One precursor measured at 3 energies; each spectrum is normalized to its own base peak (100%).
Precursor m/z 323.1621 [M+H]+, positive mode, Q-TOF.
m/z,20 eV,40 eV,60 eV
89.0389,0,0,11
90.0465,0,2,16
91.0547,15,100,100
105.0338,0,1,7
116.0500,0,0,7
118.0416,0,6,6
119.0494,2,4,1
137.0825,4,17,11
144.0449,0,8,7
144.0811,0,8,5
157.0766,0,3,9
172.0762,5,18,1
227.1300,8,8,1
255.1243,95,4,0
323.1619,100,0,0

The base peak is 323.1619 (C17H19N6O+) when the collision energy is low and 91.0547 (C7H7+) when it is high.
Formula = C17H18N6O
Smiles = Cc1nc2n(n1)CCN(C(=O)c1ccc(Cn3cccn3)cc1)C2
